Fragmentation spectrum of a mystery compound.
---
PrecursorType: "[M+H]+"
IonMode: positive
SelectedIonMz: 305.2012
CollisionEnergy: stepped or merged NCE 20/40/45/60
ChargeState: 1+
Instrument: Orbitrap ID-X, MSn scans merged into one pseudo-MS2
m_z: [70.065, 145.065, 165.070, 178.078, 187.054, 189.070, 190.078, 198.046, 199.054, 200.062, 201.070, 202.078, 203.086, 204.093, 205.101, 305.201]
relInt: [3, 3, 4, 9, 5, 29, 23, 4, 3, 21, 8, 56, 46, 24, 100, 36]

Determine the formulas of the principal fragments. 205.101 C16H13+; 204.093 C16H12+; 203.086 C16H11+; 202.078 C16H10+; 200.062 C16H8+; 190.078 C15H10+; 189.070 C15H9+; 178.078 C14H10+
Which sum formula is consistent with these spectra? C21H24N2
Double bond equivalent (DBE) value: 11
Output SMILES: CN1CCN(CC2c3ccccc3C=Cc3ccccc32)CC1
